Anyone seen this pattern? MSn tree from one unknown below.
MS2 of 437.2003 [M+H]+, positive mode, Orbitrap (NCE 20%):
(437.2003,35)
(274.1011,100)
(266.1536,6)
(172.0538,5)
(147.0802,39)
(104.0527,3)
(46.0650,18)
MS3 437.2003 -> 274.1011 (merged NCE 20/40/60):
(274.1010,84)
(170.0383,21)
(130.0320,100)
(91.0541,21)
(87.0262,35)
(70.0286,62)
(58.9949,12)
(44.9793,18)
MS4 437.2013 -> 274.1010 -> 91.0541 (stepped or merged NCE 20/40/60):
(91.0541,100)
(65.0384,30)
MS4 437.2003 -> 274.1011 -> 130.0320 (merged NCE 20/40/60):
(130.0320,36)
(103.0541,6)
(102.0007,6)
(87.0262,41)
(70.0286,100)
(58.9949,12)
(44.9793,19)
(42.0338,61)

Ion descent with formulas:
C24H29N4O2S+ -(C10H13NO)-> C14H16N3OS+ -(C7H9N3OS)-> C7H7+
1. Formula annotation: C24H28N4O2S
2. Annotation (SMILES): CC(C)c1ccc(C(=O)NC(Cc2ccccc2)c2nnc(N3CCSCC3)o2)cc1
